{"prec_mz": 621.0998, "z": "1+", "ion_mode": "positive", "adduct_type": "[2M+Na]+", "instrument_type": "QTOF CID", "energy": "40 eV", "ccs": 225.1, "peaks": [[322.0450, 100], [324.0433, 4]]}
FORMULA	C13H14ClNO5
PRECURSOR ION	C26H28Cl2N2NaO10+
